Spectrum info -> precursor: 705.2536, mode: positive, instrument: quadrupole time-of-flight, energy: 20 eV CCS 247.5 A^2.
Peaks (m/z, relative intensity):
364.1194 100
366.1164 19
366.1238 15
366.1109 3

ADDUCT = [2M+Na]+
FORMULA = C16H21ClFN3O2
